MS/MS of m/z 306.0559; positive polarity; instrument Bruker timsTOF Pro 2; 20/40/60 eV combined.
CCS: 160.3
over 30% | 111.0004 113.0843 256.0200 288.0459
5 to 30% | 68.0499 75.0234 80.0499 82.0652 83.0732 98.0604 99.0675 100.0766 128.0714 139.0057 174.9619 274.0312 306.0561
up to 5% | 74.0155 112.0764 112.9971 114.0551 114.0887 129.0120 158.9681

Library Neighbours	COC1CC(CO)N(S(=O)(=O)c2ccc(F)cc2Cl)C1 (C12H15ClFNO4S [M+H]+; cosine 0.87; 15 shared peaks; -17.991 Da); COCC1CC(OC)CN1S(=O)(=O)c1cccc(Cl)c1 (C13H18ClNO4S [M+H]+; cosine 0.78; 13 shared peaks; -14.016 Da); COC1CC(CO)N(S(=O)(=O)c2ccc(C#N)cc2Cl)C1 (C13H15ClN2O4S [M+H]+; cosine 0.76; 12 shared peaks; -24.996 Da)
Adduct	[M+H]+
Formula	C12H16ClNO4S
Fragments	288.0459 C12H15ClNO3S+; 256.0200 C11H11ClNO2S+; 174.9619 C6H4ClO2S+; 128.0714 C6H10NO2+; 113.0843 C6H11NO+; 111.0004 C6H4Cl+; 98.0604 C5H8NO+; 75.0234 C6H3+
Smiles	COC1CC(CO)N(S(=O)(=O)c2cccc(Cl)c2)C1
Name	[(2S,4S)-1-(3-chlorobenzenesulfonyl)-4-methoxypyrrolidin-2-yl]methanol
